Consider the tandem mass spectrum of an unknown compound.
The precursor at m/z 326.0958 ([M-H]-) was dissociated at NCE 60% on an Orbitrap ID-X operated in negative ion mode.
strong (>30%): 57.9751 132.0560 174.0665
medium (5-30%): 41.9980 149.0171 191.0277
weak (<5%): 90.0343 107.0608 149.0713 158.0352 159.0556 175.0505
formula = C17H17N3O2S
smiles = CC(=O)Nc1cccc(NC(=S)NC(=O)Cc2ccccc2)c1
